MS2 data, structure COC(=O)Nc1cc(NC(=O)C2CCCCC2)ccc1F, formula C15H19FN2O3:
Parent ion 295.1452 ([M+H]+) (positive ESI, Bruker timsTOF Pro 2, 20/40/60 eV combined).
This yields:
[295.1459,84] "C15H20FN2O3+"
[263.1198,100] "C14H16FN2O2+"
[185.0726,15] "C8H10FN2O2+"
[153.0463,40] "C7H6FN2O+"
[125.0512,10] "C6H6FN2+"
[111.0476,5] "C6H6FN+"
[110.0402,6] "C6H5FN+"
[105.0450,3] "C6H5N2+"
[98.0403,11]
[83.0859,38] "C6H11+"
